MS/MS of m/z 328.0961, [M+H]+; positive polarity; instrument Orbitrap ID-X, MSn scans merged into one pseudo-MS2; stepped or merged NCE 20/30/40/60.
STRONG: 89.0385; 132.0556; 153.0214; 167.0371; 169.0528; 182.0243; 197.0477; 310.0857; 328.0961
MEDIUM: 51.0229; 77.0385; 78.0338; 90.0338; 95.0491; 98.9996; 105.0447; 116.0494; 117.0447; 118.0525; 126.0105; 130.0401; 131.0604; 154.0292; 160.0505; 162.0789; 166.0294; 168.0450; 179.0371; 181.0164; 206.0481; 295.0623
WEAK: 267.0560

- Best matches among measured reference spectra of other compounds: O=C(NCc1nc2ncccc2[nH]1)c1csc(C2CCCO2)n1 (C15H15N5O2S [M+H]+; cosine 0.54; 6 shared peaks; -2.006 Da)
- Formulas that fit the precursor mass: C16H14ClN5O (+0.4 ppm), C13H23ClFNOS2 (-1.6 ppm), C13H14F5NO3 (-1.7 ppm), C8H18ClN7O3S (+2.4 ppm); 31 CHNOPSFCl formulas within 5 ppm
- Neutral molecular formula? C16H14ClN5O
- formula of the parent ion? C16H15ClN5O+
- Interpreted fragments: 310.0857 C16H13ClN5+; 197.0477 C9H10ClN2O+; 182.0243 C8H7ClN2O+; 169.0528 C8H10ClN2+; 167.0371 C8H8ClN2+; 153.0214 C7H6ClN2+; 132.0556 C7H6N3+; 90.0338 C6H4N+
- Molecular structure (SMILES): CN(C)c1c(Cl)cccc1NC(=O)c1nnc2ccccc2n1
